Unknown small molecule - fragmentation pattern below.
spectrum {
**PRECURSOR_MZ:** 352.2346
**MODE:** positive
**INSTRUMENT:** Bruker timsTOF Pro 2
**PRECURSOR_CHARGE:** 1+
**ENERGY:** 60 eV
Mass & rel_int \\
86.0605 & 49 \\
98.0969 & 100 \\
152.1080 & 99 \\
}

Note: [M+H]+ assumed; M = 352.2346 - 1.0073 = 351.2273 Da.
Formula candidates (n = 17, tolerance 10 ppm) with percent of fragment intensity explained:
C17H29N5O3 +0.8 ppm, 100%
C15H31F2N5S +1.4 ppm, 100%
C13H33N7S2 +9.8 ppm, 100%
Candidates C17H29N5O3 and C13H33N7S2 share identical fragment coverage; final call C17H29N5O3 (+0.8 ppm, RDBE 6).
Top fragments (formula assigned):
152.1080 C9H14NO+, loss of C8H16N4O2
98.0969 C6H12N+, loss of C11H18N4O3
86.0605 C4H8NO+, loss of C13H22N4O2
Substructures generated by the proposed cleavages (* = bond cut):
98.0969 *C1CCCC1N(*)C
Confirmed: COC1CCN(C2CCCC2N(C)C(=O)CCn2ncn(C)c2=O)C1 (C17H29N5O3).
